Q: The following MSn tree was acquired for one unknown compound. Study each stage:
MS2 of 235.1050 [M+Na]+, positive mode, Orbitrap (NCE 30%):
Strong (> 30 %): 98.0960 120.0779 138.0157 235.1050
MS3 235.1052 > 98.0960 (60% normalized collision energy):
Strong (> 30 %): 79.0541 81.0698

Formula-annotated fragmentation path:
C10H16N2NaO3+ -(C4H4NNaO3)-> C6H12N+
- Elemental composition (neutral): C10H16N2O3
- Can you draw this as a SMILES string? CC(NC(=O)N1CC2CCC1C2)C(=O)O
